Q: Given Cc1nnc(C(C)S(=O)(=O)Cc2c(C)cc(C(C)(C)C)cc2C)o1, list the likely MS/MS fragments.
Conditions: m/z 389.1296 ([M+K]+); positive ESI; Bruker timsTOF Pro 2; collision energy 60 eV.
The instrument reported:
Major [30-100%]: 119.0867 [C9H11+] 133.1018 145.1009 [C11H13+] 160.1244 [C12H16+] 175.1479 [C13H19+]
Moderate [5-30%]: 105.0702 [C8H9+] 147.1154 [C11H15+] 186.0908
